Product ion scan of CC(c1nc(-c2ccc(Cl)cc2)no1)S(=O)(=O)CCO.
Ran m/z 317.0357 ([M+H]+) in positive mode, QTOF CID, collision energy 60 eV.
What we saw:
75.0235 26
110.9998 100
125.0032 39
152.0146 57
Ion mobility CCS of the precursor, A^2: 167.9
